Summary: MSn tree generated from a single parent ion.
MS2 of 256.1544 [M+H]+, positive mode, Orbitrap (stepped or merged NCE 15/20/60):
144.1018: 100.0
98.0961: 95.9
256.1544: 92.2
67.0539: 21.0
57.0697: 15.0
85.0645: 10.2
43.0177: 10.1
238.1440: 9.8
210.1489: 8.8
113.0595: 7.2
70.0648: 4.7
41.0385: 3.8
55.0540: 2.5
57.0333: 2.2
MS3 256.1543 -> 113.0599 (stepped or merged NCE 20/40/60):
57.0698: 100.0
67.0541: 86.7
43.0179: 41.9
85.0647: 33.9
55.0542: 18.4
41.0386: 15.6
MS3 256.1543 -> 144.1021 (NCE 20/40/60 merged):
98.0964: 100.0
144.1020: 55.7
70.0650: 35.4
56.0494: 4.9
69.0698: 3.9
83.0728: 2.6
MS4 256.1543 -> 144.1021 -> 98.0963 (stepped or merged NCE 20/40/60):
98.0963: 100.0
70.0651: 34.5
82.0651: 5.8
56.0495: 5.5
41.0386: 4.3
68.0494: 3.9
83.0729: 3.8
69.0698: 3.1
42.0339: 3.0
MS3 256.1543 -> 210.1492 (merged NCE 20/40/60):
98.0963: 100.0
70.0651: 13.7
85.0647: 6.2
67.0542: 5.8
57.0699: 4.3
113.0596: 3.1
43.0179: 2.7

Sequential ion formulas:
C13H22NO4+ -(C7H13NO2)-> C6H9O2+
C13H22NO4+ -(C6H8O2)-> C7H14NO2+ -(CH2O2)-> C6H12N+
C13H22NO4+ -(CH2O2)-> C12H20NO2+
Formula: C13H21NO4
Smiles: CC1CCCN(C(=O)C2CCCOC2)C1C(=O)O
